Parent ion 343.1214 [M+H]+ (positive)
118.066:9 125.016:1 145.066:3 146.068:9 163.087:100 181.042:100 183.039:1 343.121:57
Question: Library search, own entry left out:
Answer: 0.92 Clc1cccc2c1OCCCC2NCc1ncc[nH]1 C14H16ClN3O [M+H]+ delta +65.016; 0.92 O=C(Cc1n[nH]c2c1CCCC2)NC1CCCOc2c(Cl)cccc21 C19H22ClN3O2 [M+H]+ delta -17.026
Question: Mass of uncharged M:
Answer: 342.1135
Question: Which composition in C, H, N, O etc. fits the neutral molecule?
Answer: C19H19ClN2O2
Question: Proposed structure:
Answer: c12ncccc1CCC2C(=O)NC1CCCOc2c(Cl)cccc21
Question: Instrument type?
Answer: Bruker timsTOF Pro 2
Question: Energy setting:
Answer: 20 eV
Question: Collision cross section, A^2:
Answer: 181.3
